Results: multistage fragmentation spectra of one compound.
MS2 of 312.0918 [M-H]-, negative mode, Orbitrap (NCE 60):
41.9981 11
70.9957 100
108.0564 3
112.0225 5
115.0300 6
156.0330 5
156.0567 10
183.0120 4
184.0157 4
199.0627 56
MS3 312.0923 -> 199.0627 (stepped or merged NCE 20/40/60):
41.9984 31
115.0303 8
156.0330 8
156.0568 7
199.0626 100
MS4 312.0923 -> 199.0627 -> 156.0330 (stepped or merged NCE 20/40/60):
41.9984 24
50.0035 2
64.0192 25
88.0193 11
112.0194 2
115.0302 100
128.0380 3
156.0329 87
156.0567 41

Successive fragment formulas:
C15H14N5OS- -(C5H7NS)-> C10H7N4O- -(CH3N2)-> C9H4N2O-
Formula: C15H15N5OS. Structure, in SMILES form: Cc1nc(-c2cccc(NC(=O)c3sc(C)nc3C)c2)n[nH]1.
